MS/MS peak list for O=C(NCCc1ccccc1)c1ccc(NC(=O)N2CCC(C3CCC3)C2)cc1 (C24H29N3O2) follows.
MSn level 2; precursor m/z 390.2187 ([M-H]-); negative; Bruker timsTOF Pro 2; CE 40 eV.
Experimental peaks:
118.030: 28
161.036: 21
239.119: 31
243.150: 13
265.099: 96
286.157: 23
362.189: 32
390.219: 100
CCS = 217.6
